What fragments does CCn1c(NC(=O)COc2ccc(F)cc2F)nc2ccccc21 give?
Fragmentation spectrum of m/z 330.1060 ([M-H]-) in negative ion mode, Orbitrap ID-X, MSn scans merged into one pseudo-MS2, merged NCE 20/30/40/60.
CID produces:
# | Product m/z | Rel. Int. | assignment
--- | --- | --- | ---
1 | 330.1031 | 4 | 
2 | 310.0990 | 5 | C17H13FN3O2-
3 | 282.1044 | 38 | C16H13FN3O-
4 | 236.0629 | 6 | C14H7FN3-
5 | 226.0786 | 35 | 
6 | 224.0628 | 3 | 
7 | 132.0567 | 11 | C7H6N3-
8 | 131.0489 | 4 | C7H5N3-
9 | 129.0155 | 100 | C6H3F2O-
10 | 109.0095 | 14 | C6H2FO-
11 | 89.0033 | 46 | C6HO-
12 | 61.0082 | 25 | 
